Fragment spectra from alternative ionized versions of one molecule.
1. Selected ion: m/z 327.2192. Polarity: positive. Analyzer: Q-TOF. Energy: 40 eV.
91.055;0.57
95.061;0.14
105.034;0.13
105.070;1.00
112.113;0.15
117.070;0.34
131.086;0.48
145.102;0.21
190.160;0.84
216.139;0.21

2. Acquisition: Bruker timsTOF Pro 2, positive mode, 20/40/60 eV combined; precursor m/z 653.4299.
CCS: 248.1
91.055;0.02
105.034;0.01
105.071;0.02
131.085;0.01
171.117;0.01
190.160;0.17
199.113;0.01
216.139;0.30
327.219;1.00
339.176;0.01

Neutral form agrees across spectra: 326.2119 from 327.2192 as [M+H]+; 326.2113 from 653.4299 as [2M+H]+.
Q: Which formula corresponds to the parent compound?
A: C19H26N4O
Q: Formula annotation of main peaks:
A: from the [2M+H]+ precursor, 327.219 C19H27N4O+; 216.139 C14H18NO+; 190.160 C13H20N+
Q: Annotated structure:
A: c1n[nH]cc1CCNC(=O)N1CCCC(C)(c2ccccc2)CC1
